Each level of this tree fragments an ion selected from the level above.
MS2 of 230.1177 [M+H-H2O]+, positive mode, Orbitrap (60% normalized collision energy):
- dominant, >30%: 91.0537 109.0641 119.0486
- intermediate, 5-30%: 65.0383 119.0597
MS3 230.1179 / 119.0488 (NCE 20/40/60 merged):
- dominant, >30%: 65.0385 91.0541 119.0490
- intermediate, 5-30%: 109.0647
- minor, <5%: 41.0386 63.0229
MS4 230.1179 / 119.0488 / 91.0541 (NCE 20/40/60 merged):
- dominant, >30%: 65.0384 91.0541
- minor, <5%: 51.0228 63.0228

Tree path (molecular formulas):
C14H16NO2+, minus C6H9NO gives C8H7O+, minus CO gives C7H7+
1. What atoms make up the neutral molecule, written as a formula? C14H17NO3
2. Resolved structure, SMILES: Cc1ccc(C(=O)N2CCCC(C(=O)O)C2)cc1
3. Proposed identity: 1-(4-methylbenzoyl)piperidine-3-carboxylic acid
